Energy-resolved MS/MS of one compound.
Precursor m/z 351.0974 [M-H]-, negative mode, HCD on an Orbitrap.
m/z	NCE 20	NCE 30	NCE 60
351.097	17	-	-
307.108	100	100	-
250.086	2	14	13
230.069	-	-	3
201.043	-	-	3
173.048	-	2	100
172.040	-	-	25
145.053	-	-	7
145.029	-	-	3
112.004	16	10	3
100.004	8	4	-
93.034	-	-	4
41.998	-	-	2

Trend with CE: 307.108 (C18H15N2O3-) dominant early, 173.048 (C10H7NO2-) dominant late.
1. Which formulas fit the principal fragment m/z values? 307.108 C18H15N2O3-; 250.086 C16H12NO2-; 173.048 C10H7NO2-; 172.040 C10H6NO2-
2. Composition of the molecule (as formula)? C19H16N2O5
3. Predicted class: Amino acids, peptides, and analogues
4. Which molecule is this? Roxadustat
5. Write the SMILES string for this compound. Cc1nc(C(=O)NCC(=O)O)c(O)c2ccc(Oc3ccccc3)cc12
